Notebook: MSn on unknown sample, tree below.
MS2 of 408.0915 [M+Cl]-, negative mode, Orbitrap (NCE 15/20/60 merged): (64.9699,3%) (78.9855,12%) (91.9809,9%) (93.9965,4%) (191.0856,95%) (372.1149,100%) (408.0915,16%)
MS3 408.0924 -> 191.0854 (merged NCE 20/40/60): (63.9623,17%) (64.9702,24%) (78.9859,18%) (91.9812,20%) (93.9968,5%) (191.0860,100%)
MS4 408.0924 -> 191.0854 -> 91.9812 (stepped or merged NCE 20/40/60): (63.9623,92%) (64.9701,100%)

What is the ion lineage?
C16H24Cl2N3O3S- -(C9H9Cl2NO)-> C7H15N2O2S- -(C6H13N)-> CH2NO2S-
- From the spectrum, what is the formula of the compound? C16H24ClN3O3S
- Translate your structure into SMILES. CS(=O)(=O)NCC1CCCCN1C(=O)NCCc1ccc(Cl)cc1
